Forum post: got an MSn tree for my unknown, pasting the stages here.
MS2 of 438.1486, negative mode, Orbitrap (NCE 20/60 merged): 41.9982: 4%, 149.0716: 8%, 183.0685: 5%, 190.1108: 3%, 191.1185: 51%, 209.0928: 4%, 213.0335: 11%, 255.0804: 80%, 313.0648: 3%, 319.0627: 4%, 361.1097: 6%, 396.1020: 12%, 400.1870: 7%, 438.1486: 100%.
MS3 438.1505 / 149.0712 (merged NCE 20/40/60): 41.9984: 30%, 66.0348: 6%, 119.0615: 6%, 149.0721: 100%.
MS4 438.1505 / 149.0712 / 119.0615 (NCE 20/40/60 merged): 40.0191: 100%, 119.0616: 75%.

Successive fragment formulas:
C23H24N3O4S-, minus C15H15NO3S gives C8H9N2O-, minus CH2O gives C7H7N2-
- Selected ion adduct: [M-H]-
- What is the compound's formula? C23H25N3O4S
- Structure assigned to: 1-OXO-N-(4-PHENOXYPHENYL)-2-(PROPAN-2-YL)-1H,2H,3H,4H,5H-PYRROLO[1,2-A][1,4]DIAZEPINE-8-SULFONAMIDE
- Enter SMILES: CC(C)N1CCCn2cc(S(=O)(=O)Nc3ccc(Oc4ccccc4)cc3)cc2C1=O
